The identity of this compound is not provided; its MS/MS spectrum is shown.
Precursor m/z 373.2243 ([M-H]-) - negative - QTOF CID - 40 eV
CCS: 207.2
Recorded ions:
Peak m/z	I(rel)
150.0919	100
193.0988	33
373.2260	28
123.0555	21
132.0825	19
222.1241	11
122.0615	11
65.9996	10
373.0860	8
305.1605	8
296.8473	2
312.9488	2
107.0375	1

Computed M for [M-H]-: 373.2243 + 1.0073 = 374.2316
The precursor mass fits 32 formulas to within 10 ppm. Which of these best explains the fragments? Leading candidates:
C20H30N4O3 -0.6 ppm, 98%
C15H31ClN8O +1.7 ppm, 98%
C16H26N10O +6.6 ppm, 98%
Coverage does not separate C20H30N4O3 from C16H26N10O; the formula is C20H30N4O3 (-0.6 ppm, RDBE 8).
Sub-formulas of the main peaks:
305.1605 C15H21N4O3-, loss of C5H8
222.1241 C11H16N3O2-, loss of C9H13NO
193.0988 C10H13N2O2-, loss of C10H16N2O
150.0919 C9H12NO-, loss of C11H17N3O2
132.0825 C9H10N-, loss of C11H19N3O3
123.0555 C6H7N2O-, loss of C14H22N2O2
122.0615 C7H8NO-, loss of C13H21N3O2
65.9996 C3NO-, loss of C17H29N3O2
Thus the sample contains 3-cyclopentyl-5-methyl-N-[6-oxo-2-(propan-2-yl)-octahydropyrrolo[1,2-a]pyrazin-7-yl]-1,2-oxazole-4-carboxamide (C20H30N4O3), drawn as Cc1onc(C2CCCC2)c1C(=O)NC1CC2CN(C(C)C)CCN2C1=O.
